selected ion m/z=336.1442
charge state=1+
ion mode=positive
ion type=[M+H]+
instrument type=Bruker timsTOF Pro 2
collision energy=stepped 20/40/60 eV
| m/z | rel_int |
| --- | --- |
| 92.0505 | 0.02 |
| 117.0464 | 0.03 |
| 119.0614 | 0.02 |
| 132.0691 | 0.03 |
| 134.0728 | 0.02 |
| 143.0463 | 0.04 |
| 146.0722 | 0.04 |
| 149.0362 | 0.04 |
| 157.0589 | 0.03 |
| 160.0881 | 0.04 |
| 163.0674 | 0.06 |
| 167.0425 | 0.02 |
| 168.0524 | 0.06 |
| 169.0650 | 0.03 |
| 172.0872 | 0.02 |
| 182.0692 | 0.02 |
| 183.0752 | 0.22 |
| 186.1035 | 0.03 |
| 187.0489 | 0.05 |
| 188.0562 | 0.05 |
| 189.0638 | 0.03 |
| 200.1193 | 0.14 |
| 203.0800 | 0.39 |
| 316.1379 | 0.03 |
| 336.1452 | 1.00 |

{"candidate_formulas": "C10H21N7O4S (-1.9 ppm), C12H24F3NO4S (-2.7 ppm), C16H16F3N5 (+3.4 ppm), C11H23F2NO8 (-6.7 ppm), C13H17N7O4 (+8.1 ppm); 49 CHNOPSFCl formulas within 10 ppm", "formula": "C16H16F3N5", "smiles": "c1(N2CCCC(c3ncc(C(F)(F)F)[nH]3)C2)nc(C)ccc1C#N"}
